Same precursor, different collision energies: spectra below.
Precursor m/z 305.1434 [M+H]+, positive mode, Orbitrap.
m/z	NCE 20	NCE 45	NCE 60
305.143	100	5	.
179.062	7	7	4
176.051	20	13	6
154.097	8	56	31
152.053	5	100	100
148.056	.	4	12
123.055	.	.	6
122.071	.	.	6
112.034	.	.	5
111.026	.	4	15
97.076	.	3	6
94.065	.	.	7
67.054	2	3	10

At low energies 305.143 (C15H21N4OS+) dominates the spectrum; 152.053 (C8H10NS+) does so at high energies.
fragments: 154.097 C7H12N3O+, 152.053 C8H10NS+
formula: C15H20N4OS
smiles: COc1nc(C)cc(N(C)Cc2nc3c(s2)CCCC3)n1
